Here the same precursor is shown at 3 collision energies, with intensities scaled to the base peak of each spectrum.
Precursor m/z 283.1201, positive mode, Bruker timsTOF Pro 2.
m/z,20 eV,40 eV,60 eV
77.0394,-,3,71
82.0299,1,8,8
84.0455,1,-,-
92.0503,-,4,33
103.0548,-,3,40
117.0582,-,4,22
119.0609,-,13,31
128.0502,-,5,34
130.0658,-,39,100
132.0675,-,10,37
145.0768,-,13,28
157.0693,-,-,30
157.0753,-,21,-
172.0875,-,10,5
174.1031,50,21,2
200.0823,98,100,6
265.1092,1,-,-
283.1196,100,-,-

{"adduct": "[M+H]+", "fragments": "200.0823 C11H10N3O+, 174.1031 C10H12N3+, 157.0753 C10H9N2+, 145.0768 C9H9N2+, 128.0502 C9H6N+, 77.0394 C6H5+", "formula": "C15H14N4O2", "smiles": "Cc1cnn(-c2ccccc2)c1NC(=O)Cc1ccon1"}
